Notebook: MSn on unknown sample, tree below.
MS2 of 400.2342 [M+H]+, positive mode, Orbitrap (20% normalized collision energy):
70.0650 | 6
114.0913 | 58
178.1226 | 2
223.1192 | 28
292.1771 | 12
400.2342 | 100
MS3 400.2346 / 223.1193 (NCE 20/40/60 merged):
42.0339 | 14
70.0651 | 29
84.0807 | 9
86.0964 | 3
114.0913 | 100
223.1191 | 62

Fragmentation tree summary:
C21H30N5O3+, minus C11H15NO gives C10H15N4O2+
1. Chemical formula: C21H29N5O3
2. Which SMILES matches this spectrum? COc1ccc(C2CCCN2C(=O)Nc2cnn(CCN3CCOCC3)c2)cc1
